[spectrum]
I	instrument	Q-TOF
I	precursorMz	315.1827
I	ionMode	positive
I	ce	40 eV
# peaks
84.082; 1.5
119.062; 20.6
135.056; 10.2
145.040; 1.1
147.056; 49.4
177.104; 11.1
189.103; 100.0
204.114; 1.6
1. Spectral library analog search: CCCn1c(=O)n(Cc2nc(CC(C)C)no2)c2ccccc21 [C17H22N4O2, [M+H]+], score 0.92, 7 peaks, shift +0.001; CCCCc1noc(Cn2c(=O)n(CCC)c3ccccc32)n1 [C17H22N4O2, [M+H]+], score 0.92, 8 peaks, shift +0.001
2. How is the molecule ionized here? [M+H]+
3. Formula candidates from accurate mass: C15H27N2O3P (-1.6 ppm), C17H22N4O2 (+3.7 ppm), C12H28FN2O4P (-5.2 ppm), C12H23ClN8 (+6.4 ppm), C12H20F2N8 (-7.9 ppm); 26 CHNOPSFCl formulas within 10 ppm
4. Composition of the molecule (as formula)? C17H22N4O2
5. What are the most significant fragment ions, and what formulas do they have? 189.103 C11H13N2O+; 177.104 C10H13N2O+; 147.056 C8H7N2O+; 135.056 C7H7N2O+; 119.062 C7H7N2+
6. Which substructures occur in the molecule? benzene ring; imidazole
7. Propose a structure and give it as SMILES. CCCn1c(=O)n(Cc2nc(C(C)(C)C)no2)c2ccccc21
